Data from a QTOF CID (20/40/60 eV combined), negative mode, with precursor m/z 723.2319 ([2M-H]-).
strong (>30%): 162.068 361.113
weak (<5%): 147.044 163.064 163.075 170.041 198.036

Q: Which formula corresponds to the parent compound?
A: C17H16F2N4O3
Q: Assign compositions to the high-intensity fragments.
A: 162.068 C8H8N3O-
Q: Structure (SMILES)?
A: Cn1nc(-c2ccco2)cc1NC(=O)NCc1cccc(OC(F)F)c1
